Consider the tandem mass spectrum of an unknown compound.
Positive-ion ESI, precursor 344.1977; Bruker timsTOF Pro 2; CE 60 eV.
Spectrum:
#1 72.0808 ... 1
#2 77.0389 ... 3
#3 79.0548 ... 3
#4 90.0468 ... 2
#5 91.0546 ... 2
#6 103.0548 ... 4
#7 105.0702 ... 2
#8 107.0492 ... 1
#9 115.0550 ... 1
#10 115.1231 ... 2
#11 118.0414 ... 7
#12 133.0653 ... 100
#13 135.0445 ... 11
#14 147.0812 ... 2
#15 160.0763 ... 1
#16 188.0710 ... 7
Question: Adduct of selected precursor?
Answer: [M+H]+
Question: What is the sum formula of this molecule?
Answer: C19H25N3O3
Question: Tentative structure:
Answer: CCN1CCN(C(=O)CCc2ncc(-c3ccc(OC)cc3)o2)CC1
